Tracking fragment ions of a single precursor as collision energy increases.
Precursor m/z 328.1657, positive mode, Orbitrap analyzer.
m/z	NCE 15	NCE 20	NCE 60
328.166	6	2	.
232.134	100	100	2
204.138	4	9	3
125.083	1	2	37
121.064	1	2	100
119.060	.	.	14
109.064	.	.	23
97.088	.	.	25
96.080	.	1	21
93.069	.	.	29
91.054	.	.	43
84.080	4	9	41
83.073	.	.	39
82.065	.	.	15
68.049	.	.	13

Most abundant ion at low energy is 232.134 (C14H18NO2+); at high energy it is 121.064 (C8H9O+).
Adduct	[M+H]+
Fragments	232.134 C14H18NO2+; 125.083 C7H11NO+; 121.064 C8H9O+; 119.060 C7H7N2+; 109.064 C7H9O+; 97.088 C6H11N+; 96.080 C6H10N+; 93.069 C7H9+
Formula	C18H21N3O3
Smiles	Cc1ccccc1OCC(=O)N1CCCC(Oc2ccncn2)C1
